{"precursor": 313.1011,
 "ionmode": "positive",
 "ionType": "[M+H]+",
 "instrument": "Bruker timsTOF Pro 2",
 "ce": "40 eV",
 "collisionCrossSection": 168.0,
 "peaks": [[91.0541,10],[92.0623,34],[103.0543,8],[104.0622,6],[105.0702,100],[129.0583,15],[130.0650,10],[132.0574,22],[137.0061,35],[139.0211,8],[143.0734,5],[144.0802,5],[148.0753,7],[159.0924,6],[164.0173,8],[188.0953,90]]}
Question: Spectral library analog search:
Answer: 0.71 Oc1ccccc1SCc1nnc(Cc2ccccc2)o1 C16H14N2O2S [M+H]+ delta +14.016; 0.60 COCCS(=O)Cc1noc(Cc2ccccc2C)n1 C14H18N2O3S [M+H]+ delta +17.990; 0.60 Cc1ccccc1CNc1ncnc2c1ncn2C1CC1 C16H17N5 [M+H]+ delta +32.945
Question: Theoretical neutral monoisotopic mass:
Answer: 312.0932
Question: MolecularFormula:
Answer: C17H16N2O2S
Question: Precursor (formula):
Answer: C17H17N2O2S+
Question: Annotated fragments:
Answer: 188.0953 C11H12N2O+; 137.0061 C7H5OS+; 105.0702 C8H9+; 92.0623 C7H8+; 91.0541 C7H7+
Question: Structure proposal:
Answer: Cc1ccccc1Cc1nnc(CSc2ccccc2O)o1
